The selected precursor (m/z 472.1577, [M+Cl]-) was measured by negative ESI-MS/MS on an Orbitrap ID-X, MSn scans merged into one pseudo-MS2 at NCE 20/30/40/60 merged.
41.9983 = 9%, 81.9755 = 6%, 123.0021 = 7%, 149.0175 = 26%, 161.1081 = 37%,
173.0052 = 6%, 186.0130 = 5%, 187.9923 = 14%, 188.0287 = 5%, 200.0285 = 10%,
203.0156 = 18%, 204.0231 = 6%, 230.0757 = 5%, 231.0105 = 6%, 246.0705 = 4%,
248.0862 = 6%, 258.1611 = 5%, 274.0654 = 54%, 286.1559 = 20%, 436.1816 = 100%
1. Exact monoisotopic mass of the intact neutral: 437.1885
2. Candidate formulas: C23H27N5O2S (-0.6 ppm), C12H30ClF2N9O2S (-3.8 ppm), C19H29F2NO8 (+5.0 ppm); 76 CHNOPSFCl formulas within 5 ppm
3. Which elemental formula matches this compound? C23H27N5O2S
4. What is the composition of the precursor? C23H27ClN5O2S-
5. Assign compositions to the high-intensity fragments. 436.1816 C23H26N5O2S-; 286.1559 C16H20N3O2-; 274.0654 C13H12N3O2S-; 204.0231 C9H6N3OS-; 200.0285 C10H6N3S-; 161.1081 C10H13N2-; 149.0175 C7H5N2S-; 41.9983 CNO-
6. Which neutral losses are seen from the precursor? ClH (hydrogen chloride) to 436.1816
7. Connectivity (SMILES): C1CCN(c2cccc(NC(=O)C(CCC)NC(=O)c3cnc4snc(C)c4c3)c2)C1
8. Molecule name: 2-({3-methyl-[1,2]thiazolo[5,4-b]pyridin-5-yl}formamido)-N-[3-(pyrrolidin-1-yl)phenyl]pentanamide
